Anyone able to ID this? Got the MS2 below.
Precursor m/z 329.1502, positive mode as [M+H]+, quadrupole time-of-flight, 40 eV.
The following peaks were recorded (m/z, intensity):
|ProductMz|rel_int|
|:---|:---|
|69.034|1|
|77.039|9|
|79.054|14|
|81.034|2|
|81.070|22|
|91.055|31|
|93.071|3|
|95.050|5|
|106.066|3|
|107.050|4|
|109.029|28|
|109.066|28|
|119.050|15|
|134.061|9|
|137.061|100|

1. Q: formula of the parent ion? C18H21N2O4+
2. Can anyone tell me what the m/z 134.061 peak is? C8H8NO+
3. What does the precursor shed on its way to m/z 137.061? C10H12N2O2
4. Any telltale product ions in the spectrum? 77.039 = phenyl
5. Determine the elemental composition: C18H20N2O4
6. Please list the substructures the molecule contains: amide, benzene ring, furan
7. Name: N-methyl-4-[3-(propan-2-yl)furan-2-carbonyl]-3,4-dihydro-2H-1,4-benzoxazine-2-carboxamide
8. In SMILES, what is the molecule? CNC(=O)C1CN(C(=O)c2occc2C(C)C)c2ccccc2O1
